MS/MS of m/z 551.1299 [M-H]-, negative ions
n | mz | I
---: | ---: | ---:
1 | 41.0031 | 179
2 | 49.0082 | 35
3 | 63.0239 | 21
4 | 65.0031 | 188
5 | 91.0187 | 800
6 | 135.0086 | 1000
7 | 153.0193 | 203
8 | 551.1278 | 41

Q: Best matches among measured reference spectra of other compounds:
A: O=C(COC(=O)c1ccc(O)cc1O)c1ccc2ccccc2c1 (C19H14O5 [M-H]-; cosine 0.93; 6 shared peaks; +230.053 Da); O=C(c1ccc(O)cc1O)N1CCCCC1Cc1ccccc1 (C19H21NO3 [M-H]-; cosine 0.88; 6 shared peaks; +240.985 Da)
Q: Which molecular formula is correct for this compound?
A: C28H23ClF2N4O4
Q: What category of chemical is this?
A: Benzene and substituted derivatives / Anilides
Q: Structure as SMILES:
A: Cc1cnc(Cl)nc1-c1ccc(N(Cc2ccc(CNC(=O)C(F)F)cc2)C(=O)c2ccc(O)cc2O)cc1
Q: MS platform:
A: Orbitrap ID-X, MSn scans merged into one pseudo-MS2
Q: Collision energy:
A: merged NCE 15/20/40/60
